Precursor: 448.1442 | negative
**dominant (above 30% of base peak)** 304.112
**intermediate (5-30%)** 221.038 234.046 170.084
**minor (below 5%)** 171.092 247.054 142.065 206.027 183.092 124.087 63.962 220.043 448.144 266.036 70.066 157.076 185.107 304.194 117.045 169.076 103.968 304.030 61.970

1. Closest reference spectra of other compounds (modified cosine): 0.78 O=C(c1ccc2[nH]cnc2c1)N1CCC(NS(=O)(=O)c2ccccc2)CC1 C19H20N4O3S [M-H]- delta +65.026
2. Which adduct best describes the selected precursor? [M-H]-
3. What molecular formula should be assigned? C23H23N5O3S
4. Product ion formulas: 304.112 C15H18N3O2S-, 221.038 C10H9N2O2S-
5. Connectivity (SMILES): c1ccc(NC(=O)N2CCCN(C3=NS(=O)(=O)C(c4ccccc4)=C3C)CC2)cc1C#N
6. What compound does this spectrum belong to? N-(3-CYANOPHENYL)-4-(4-METHYL-1,1-DIOXIDO-5-PHENYL-3-ISOTHIAZOLYL)-1,4-DIAZEPANE-1-CARBOXAMIDE
7. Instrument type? Orbitrap ID-X
8. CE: NCE 20/30/60 merged
